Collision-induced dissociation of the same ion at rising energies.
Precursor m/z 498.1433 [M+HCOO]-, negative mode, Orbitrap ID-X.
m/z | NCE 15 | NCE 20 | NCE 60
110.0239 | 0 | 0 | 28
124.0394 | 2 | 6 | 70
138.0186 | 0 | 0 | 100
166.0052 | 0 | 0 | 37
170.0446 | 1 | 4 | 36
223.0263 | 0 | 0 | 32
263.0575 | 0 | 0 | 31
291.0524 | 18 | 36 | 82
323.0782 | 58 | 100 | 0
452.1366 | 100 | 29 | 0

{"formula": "C24H24ClN3O4", "class": "Hybrid peptides", "smiles": "C1C(C(=O)NC(Cc2c[nH]c3ccccc23)C(=O)OC)CC(=O)N1Cc1ccc(Cl)cc1"}
